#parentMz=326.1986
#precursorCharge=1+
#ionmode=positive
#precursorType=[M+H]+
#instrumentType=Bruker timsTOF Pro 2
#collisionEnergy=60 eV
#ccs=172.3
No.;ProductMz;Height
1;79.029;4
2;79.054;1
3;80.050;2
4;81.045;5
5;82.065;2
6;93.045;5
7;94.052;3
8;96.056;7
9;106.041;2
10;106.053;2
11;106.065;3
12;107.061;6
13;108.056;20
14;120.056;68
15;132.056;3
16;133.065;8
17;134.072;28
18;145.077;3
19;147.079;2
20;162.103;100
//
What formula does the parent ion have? C18H24N5O+. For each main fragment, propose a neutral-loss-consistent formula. 162.103 C9H12N3+; 134.072 C7H8N3+; 133.065 C9H9O+; 120.056 C6H6N3+; 108.056 C5H6N3+. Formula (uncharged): C18H23N5O. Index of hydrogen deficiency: 10. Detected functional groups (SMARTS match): amide, tertiary amine, aniline nitrogen, benzene ring, pyrrolidine. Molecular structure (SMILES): CN(CC1CCCN1c1cccnn1)C(C(N)=O)c1ccccc1.
